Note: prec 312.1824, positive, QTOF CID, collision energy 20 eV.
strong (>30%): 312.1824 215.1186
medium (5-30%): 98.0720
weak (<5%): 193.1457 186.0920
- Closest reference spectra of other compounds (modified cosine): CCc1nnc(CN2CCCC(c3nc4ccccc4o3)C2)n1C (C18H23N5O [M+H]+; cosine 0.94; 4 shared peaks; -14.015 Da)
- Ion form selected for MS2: [M+H]+
- Formula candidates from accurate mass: C17H21N5O (+1.6 ppm), C16H25NO5 (+5.9 ppm), C12H27FN3O3P (-7.3 ppm); 20 CHNOPSFCl formulas within 10 ppm
- Which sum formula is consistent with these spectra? C17H21N5O
- Fragment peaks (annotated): 215.1186 C13H15N2O+, 98.0720 C4H8N3+
- What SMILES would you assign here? Cc1nnc(CN2CCCC(c3nc4ccccc4o3)C2)n1C
